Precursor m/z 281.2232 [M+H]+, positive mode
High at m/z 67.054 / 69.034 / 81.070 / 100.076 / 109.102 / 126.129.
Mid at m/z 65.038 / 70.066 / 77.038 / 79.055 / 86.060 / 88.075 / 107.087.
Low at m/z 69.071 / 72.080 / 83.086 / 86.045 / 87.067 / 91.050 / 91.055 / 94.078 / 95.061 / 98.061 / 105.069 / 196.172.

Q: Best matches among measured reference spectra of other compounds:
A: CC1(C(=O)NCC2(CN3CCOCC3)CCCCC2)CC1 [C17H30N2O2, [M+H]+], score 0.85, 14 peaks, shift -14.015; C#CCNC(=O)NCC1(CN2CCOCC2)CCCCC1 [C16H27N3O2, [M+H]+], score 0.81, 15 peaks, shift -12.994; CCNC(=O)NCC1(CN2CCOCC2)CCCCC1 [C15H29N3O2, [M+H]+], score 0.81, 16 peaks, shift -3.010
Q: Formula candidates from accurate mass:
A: C16H28N2O2 (+3.0 ppm), C9H25FN8O (+8.5 ppm), C11H26F2N6 (-9.9 ppm); 6 CHNOPSFCl formulas within 10 ppm
Q: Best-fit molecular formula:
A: C16H28N2O2
Q: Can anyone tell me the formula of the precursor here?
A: C16H29N2O2+
Q: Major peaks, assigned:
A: 109.102 C8H13+; 100.076 C5H10NO+; 81.070 C6H9+; 69.034 C4H5O+; 67.054 C5H7+
Q: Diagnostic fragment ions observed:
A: 100.076 = methylene-morpholinium
Q: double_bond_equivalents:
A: 4
Q: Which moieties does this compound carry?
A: amide, tertiary amine, morpholine
Q: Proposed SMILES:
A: O=C(NCC1(CN2CCOCC2)CCCCC1)C1CC1
Q: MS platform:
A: Bruker timsTOF Pro 2
Q: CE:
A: 60 eV
Q: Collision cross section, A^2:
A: 165.6
